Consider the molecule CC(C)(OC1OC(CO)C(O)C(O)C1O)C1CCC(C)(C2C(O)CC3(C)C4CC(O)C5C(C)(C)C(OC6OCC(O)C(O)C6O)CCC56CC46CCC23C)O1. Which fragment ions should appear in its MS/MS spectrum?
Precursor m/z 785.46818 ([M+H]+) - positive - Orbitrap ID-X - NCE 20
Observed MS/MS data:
strong (>30%): 143.10559 [C8H15O2+] 437.34103 [C30H45O2+]
medium (5-30%): 419.33063 [C30H43O+] 455.35165 [C30H47O3+] 125.09503 127.11069 141.12637 [C9H17O+] 123.11571
weak (<5%): 305.15894 [C14H25O7+] 473.36182 [C30H49O4+] 297.22052 [C21H29O+] 109.10025 [C8H13+] 107.08453 401.32019 315.23166 [C21H31O2+]
